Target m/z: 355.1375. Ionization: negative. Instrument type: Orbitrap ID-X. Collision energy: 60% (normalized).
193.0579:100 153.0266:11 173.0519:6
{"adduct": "[M-H]-", "candidate_formulas": "C19H18F2N4O (-0.3 ppm), C10H21FN6O7 (-2.2 ppm), C16H24F4O2S (+4.1 ppm), C12H25ClN4O6 (-4.2 ppm), C14H21FN6O2S (+4.8 ppm); 39 CHNOPSFCl formulas within 5 ppm", "formula": "C19H18F2N4O", "fragments": "193.0579 C10H7F2N2-; 173.0519 C10H6FN2-", "class": "Haloquinolines", "groups": "aniline nitrogen, urea, benzene ring, pyridine, aryl fluoride", "smiles": "Cc1cc(NC(=O)Nc2ccc(N(C)C)cc2)c2cc(F)cc(F)c2n1"}
